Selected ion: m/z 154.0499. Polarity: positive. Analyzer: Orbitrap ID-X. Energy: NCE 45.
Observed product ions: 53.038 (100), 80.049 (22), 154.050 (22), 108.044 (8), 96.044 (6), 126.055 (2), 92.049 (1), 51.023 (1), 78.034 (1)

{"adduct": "[M+H]+", "formula": "C7H7NO3", "name": "2-cyclopropyl-1,3-oxazole-4-carboxylic acid", "smiles": "O=C(O)c1coc(C2CC2)n1"}
